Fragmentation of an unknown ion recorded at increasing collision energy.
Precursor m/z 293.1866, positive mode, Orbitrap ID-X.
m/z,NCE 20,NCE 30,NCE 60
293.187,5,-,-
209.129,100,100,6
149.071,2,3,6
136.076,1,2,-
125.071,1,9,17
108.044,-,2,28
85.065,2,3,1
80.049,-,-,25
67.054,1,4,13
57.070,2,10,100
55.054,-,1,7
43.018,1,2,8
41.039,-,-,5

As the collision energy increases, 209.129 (C11H17N2O2+) gives way to 57.070 (C4H9+) as the dominant ion.
- State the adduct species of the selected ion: [M+H]+
- Formula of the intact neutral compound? C16H24N2O3
- Deduced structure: CC(C)(C)C(=O)NCc1ccnc(OC2CCOCC2)c1
